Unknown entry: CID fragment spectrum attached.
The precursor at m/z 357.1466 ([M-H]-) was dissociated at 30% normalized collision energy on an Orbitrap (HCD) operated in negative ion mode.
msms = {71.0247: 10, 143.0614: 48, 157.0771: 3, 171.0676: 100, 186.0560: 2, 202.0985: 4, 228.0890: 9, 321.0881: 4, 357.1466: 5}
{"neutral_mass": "358.1542", "precursor_ion": "C20H17N6O-", "fragments": "228.0890 C11H10N5O-, 202.0985 C11H12N3O-, 171.0676 C9H7N4-, 71.0247 C2H3N2O-", "formula": "C20H18N6O", "rdbe": "15", "class": "Organoheterocyclic compounds > Indoles and derivatives > Tryptamines and derivatives", "groups": "amide, primary amine, benzene ring, indole", "smiles": "NC(Cc1c[nH]c2ccccc12)C(=O)NN=Cc1ccc2nccnc2c1", "name": "Rhosin"}
